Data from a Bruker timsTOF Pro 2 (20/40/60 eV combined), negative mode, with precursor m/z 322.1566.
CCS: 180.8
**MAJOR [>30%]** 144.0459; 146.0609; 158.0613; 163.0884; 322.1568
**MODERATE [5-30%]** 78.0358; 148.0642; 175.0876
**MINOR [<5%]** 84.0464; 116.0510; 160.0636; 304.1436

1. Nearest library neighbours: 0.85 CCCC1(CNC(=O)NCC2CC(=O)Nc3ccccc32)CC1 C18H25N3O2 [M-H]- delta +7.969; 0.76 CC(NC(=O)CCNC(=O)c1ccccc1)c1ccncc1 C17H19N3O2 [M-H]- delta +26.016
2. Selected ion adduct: [M-H]-
3. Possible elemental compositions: C14H24F3N3S (-1.3 ppm), C19H21N3O2 (+1.5 ppm), C9H22FN9OS (-4.1 ppm), C12H18FN9O (+6.3 ppm); 28 CHNOPSFCl formulas within 10 ppm
4. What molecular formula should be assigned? C19H21N3O2
5. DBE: 11
6. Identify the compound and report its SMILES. CC(NC(=O)CCC1Cc2ccccc2NC1=O)c1ccncc1
